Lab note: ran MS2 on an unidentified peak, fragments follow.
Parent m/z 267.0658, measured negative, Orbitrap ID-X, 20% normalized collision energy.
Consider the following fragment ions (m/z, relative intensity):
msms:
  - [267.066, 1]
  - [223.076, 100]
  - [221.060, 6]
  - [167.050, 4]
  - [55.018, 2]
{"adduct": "[M-H]-", "neutral_mass": "268.0736", "precursor_ion": "C16H11O4-", "fragments": "223.076 C15H11O2-; 221.060 C15H9O2-; 167.050 C12H7O-", "neutral_losses": "CO2 (carbon dioxide) to 223.076, CH2O2 (formic acid (or H2O + CO)) to 221.060", "formula": "C16H12O4", "rdbe": "11", "class": "Dibenzofurans", "groups": "carboxylic acid; ketone; benzene ring; furan", "smiles": "c12ccccc1c1cc(C(=O)CCC(=O)O)ccc1o2", "name": "Furobufen"}
